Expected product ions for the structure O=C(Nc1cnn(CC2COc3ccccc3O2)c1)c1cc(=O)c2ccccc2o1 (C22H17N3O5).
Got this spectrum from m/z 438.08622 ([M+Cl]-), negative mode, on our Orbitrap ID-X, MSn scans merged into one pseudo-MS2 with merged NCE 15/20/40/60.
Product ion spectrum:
strong (>30%): 145.02901 [C9H5O2-] 402.10946 [C22H16N3O5-] 108.02030 [C4H2N3O-]
medium (5-30%): 256.07264 [C13H10N3O3-] 109.02926 [C6H5O2-]
weak (<5%): 101.03904 [C8H5-]
